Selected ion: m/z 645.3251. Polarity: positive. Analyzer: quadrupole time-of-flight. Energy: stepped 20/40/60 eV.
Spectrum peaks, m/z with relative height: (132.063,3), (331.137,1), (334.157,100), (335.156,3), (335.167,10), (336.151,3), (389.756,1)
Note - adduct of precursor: [2M+Na]+. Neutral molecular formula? C15H25N3O2S.
